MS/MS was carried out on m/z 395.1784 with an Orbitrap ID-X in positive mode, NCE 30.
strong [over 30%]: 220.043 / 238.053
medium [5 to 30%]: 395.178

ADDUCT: [M+H]+
FORMULA: C23H26N2O2S
GROUPS: amide, benzene ring, pyridine, piperidine, thiophene
SMILES: CCn1ccc2sc(C)c(C(=O)N3CCC(Cc4ccccc4)CC3)c2c1=O
NAME: 3-(4-BENZYLPIPERIDINE-1-CARBONYL)-5-ETHYL-2-METHYL-4H,5H-THIENO[3,2-C]PYRIDIN-4-ONE
